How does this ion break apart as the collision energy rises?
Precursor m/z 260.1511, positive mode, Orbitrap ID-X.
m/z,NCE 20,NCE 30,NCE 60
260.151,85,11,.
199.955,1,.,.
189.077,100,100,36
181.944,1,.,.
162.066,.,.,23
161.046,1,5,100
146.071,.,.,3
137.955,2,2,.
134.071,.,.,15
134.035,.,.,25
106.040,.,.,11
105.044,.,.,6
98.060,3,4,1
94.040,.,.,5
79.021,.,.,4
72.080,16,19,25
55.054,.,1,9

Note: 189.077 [C9H9N4O+] is the top peak at low CE, replaced by 161.046 [C7H5N4O+] once the energy is high.
Precursor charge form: [M+H]+. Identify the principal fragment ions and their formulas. 189.077 C9H9N4O+, 162.066 C8H8N3O+, 161.046 C7H5N4O+, 134.071 C7H8N3+, 134.035 C6H4N3O+, 106.040 C5H4N3+, 72.080 C4H10N+. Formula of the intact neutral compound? C13H17N5O. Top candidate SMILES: CCn1cc(-c2[nH]ncc2C(=O)N2CCCC2)cn1.
